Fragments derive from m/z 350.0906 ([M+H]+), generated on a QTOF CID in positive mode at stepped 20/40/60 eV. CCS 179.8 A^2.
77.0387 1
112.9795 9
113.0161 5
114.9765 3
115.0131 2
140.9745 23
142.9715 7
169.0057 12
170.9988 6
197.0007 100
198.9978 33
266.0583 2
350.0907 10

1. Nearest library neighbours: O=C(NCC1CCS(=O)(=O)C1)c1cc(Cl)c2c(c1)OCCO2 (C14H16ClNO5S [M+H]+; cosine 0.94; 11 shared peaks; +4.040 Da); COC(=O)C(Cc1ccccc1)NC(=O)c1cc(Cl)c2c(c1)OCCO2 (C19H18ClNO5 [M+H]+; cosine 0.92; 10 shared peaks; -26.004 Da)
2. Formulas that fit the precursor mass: C16H22Cl2FNS (-0.2 ppm), C15H16FN5S2 (+0.6 ppm), C16H16ClN3O4 (+1.1 ppm), C12H17FN3O6P (-1.7 ppm), C14H15ClF3N3O2 (+8.1 ppm); 98 CHNOPSFCl formulas within 10 ppm
3. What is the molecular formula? C16H16ClN3O4
4. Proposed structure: n1c(C2CCCN2C(=O)c2cc(Cl)c3c(c2)OCCO3)noc1C
5. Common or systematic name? 3-[1-(8-chloro-2,3-dihydro-1,4-benzodioxine-6-carbonyl)pyrrolidin-2-yl]-5-methyl-1,2,4-oxadiazole
